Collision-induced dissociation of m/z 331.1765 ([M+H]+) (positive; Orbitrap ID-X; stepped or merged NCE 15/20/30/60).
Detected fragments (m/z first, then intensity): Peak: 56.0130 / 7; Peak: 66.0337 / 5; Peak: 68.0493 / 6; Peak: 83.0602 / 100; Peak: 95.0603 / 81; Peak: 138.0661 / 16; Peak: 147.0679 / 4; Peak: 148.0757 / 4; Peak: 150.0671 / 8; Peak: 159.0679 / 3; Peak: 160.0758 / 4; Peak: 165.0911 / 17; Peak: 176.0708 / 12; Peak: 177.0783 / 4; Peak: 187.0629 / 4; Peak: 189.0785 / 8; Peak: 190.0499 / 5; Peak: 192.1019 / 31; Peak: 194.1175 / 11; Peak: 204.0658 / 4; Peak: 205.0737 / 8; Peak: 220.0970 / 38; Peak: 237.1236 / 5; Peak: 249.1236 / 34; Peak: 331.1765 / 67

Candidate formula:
C17H22N4O3
Annotation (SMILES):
N1(C(=O)NCc2cn[nH]c2C)CCc2cc(OC)c(OC)cc2C1
